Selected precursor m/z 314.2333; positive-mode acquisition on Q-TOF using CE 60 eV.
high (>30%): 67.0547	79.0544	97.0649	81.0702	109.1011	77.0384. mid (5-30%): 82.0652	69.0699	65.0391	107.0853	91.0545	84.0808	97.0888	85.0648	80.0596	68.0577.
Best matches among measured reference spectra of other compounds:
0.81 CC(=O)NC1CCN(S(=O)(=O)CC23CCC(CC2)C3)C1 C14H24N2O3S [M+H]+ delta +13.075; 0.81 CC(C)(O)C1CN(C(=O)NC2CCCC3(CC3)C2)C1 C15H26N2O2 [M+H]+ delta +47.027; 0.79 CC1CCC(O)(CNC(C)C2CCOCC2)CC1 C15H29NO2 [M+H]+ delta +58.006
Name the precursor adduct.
[M+H]+
Formula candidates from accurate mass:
C18H27N5 (-2.0 ppm), C17H31NO4 (+2.3 ppm), C15H28FN5O (-5.6 ppm), C18H32FNS (+6.6 ppm), C10H28FN7O3 (+7.2 ppm); 7 CHNOPSFCl formulas within 10 ppm
Anyone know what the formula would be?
C17H31NO4
Structure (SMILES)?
C1CC(CO)(C(=O)NC2CC(OCC)C2(CC)CC)CCO1
